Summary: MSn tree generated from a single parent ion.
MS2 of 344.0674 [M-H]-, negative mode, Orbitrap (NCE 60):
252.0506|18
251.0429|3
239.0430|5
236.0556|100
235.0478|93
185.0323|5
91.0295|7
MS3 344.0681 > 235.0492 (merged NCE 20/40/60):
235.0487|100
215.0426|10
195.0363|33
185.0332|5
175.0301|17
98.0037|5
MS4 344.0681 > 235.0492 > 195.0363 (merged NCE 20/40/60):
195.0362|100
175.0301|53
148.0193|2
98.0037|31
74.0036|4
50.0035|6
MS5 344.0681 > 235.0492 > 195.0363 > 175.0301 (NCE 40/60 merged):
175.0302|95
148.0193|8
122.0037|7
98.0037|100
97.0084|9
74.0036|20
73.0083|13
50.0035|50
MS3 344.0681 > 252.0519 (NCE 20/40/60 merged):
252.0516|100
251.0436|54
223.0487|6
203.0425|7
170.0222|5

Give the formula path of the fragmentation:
C14H13F3N3O2S- -(C2H7NO2S)-> C12H6F3N2- -(F2H2)-> C12H4FN2- -(FH)-> C12H3N2-
Q: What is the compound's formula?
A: C14H14F3N3O2S
Q: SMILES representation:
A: CN(C)S(=O)(=O)c1ccc(Nc2cccc(C(F)(F)F)c2)nc1
